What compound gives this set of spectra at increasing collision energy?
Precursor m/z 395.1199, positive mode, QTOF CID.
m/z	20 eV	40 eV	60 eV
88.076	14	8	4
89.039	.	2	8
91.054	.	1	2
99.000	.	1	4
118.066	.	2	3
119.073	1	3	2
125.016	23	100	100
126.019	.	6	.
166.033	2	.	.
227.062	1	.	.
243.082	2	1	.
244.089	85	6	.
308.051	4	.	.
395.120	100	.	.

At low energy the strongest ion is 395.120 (C19H24ClN2O3S+), but at high energy 125.016 (C7H6Cl+) outgrows it.
Question: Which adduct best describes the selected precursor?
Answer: [M+H]+
Question: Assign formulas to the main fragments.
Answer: 125.016 C7H6Cl+; 88.076 C4H10NO+
Question: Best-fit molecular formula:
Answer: C19H23ClN2O3S
Question: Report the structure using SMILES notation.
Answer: N(CC(c1ccccc1)N1CCOCC1)S(=O)(=O)Cc1cccc(Cl)c1
